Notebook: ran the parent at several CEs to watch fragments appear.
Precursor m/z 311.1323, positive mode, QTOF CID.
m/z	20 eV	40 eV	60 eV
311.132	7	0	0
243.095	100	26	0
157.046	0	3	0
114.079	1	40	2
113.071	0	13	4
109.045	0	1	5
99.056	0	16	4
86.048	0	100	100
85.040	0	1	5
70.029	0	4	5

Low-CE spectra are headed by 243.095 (C11H13F2N2O2+); high-CE spectra are headed by 86.048 (C3H6N2O+).
adduct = [M+H]+
formula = C14H16F2N4O2
smiles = O=C(NCCOc1ccc(F)cc1F)NCCn1ccnc1
